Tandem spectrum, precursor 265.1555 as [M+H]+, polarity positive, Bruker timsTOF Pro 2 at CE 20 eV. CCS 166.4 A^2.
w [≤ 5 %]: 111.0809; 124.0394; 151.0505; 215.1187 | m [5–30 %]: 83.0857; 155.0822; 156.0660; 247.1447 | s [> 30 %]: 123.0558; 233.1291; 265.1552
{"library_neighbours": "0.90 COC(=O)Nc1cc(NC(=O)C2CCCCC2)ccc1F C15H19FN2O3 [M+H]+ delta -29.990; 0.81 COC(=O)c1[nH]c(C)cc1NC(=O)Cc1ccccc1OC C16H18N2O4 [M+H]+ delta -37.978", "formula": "C14H20N2O3", "neutral_losses": "H2O (water) to 247.1447, CH4O (methanol) to 233.1291", "smiles": "COC(=O)c1cc(NC(=O)C2CCCCC2)cn1C"}
